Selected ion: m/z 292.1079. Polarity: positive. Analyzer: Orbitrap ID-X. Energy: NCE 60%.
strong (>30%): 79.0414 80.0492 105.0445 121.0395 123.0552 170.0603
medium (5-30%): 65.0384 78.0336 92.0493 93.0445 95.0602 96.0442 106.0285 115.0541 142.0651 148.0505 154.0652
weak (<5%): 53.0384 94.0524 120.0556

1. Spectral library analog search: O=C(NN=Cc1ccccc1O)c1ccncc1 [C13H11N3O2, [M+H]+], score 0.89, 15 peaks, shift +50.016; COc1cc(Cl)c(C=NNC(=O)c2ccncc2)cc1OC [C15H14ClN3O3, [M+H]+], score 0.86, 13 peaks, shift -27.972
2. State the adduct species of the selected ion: [M+H]+
3. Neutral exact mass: 291.1008
4. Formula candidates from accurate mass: C17H13N3O2 (-0.5 ppm), C7H19F2N5OS2 (+2.5 ppm), C12H13F4N3O (+3.9 ppm); 18 CHNOPSFCl formulas within 5 ppm
5. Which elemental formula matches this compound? C17H13N3O2
6. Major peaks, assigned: 170.0603 C11H8NO+; 121.0395 C6H5N2O+; 105.0445 C6H5N2+; 80.0492 C5H6N+; 79.0414 C5H5N+
7. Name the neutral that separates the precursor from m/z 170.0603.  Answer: C6H6N2O
8. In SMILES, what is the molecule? O=C(NN=Cc1c(O)ccc2ccccc12)c1ccncc1
